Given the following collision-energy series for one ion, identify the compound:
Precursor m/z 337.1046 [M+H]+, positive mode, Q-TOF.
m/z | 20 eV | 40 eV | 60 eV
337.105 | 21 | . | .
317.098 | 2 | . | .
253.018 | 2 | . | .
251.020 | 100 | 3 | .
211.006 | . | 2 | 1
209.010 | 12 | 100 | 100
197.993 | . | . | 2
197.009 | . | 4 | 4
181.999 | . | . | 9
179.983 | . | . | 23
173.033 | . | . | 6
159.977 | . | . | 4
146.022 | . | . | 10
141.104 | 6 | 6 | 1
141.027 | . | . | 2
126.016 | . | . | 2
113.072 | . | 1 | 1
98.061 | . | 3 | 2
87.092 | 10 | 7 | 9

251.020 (C9H7ClF3N2O+) is most intense at low collision energy but is overtaken by 209.010 (C7H5ClF3N2+) at high collision energy.
{"fragments": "251.020 C9H7ClF3N2O+; 209.010 C7H5ClF3N2+; 179.983 C6H2ClF3N+", "formula": "C13H16ClF3N4O", "smiles": "O=C(CCNc1ncc(C(F)(F)F)cc1Cl)N1CCNCC1"}
